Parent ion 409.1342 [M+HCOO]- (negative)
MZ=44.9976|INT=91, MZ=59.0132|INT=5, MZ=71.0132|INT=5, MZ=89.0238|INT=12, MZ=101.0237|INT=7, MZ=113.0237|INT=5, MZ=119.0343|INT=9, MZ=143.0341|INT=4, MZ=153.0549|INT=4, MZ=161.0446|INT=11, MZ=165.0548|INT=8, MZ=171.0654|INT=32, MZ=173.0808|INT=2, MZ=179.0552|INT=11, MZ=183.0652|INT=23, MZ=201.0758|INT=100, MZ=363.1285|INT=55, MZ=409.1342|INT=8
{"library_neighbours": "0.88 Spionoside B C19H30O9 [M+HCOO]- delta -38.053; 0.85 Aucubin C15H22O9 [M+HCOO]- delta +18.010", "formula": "C15H24O10", "fragments": "363.1285 C15H23O10-; 201.0758 C9H13O5-; 183.0652 C9H11O4-; 171.0654 C8H11O4-; 44.9976 CHO2-", "class": "Organic oxygen compounds / Organooxygen compounds", "smiles": "OCC1OC(OC2OCCC3C(O)C4OC4(CO)C23)C(O)C(O)C1O", "name": "Dihydrocatalpol", "instrument": "Orbitrap ID-X", "collision_energy": "NCE 20"}
